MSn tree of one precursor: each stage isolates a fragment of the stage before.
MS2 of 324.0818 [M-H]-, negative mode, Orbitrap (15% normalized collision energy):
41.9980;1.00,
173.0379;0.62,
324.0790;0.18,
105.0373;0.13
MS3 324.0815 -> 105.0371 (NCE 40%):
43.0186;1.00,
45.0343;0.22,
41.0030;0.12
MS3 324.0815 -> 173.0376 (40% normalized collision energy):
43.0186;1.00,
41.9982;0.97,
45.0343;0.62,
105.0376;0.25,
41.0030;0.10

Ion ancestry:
C14H15FN3O3S- -(C10H6FN3O2)-> C4H9OS-
MolecularFormula: C14H16FN3O3S. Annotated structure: CCOCCSc1nnc(CNC(=O)c2ccc(F)cc2)o1.
